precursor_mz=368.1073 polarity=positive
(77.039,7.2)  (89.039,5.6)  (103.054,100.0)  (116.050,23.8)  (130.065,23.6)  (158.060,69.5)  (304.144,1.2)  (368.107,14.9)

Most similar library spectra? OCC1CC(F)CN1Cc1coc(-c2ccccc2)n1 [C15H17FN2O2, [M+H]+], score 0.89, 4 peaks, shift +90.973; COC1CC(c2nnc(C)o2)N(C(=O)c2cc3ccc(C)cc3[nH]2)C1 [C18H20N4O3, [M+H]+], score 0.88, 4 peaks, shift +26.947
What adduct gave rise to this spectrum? [M+H]+
Candidate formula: C19H17N3O3S
Putative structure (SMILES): CN(Cc1coc(-c2ccccc2)n1)S(=O)(=O)Cc1ccccc1C#N
MS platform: Bruker timsTOF Pro 2
CE: 20/40/60 eV combined
CCS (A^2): 181.8
